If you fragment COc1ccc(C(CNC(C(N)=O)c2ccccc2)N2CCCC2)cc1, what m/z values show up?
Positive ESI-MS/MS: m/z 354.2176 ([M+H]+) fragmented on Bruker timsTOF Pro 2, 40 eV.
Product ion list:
**large, over 30%** 134.061,149.084
**medium, 5 to 30%** 106.065,121.065,223.112,238.123
**small, up to 5%** 115.055,221.097
